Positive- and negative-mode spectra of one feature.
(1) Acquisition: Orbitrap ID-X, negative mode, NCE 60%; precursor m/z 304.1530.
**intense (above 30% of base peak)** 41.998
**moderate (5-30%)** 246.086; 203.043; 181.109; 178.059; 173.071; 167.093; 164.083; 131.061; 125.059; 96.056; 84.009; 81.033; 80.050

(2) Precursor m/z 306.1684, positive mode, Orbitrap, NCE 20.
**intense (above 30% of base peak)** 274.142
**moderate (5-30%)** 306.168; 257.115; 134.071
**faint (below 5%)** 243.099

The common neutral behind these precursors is 305.1603 from 304.1530 as [M-H]-, 305.1611 from 306.1684 as [M+H]+.
Which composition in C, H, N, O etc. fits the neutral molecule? C13H19N7O2. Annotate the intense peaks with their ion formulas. from the [M-H]- precursor, 181.109 C8H13N4O-, 164.083 C8H10N3O-, 96.056 C4H6N3-, 80.050 C5H6N-, 41.998 CNO-. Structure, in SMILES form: COCc1nc2n(n1)CC(NC(=O)Nc1cnn(C)c1)CC2.
